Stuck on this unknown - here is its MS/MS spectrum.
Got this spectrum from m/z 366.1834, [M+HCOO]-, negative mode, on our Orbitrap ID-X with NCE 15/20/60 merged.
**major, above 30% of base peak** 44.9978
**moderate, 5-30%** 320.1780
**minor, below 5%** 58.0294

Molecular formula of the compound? C17H24FN3O2. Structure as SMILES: CC(=O)N1CCC(CN(C)C(=O)NCc2ccc(F)c(C)c2)C1.
